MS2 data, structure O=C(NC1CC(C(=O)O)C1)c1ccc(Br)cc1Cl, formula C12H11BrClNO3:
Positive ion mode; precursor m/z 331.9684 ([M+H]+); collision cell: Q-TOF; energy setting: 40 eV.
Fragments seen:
188.912 18 C6H3BrCl+
190.042 8 C11H9ClN+
216.907 100 C7H3BrClO+
